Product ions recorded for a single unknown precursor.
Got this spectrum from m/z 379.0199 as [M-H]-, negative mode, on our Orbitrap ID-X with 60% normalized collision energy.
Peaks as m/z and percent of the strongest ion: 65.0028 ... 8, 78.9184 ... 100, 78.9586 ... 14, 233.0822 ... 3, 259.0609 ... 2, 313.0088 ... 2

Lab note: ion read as [M-H]-, so M = 379.0199 + 1.0073 = 380.0272 Da.
Allowing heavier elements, C18H13BrN4O fits at -0.3 ppm (RDBE 14).
Fragment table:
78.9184 Br-, loss of C18H12N4O; bromide
65.0028 C4HO-, loss of C14H11BrN4
Cleaved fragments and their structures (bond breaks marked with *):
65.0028 *C(=O)C#CC
Based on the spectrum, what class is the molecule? Organoheterocyclic compounds > Diazanaphthalenes > Benzodiazines
The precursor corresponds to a C18H13BrN4O species with structure CC#CC(=O)Nc1ccc2ncnc(Nc3cccc(Br)c3)c2c1.
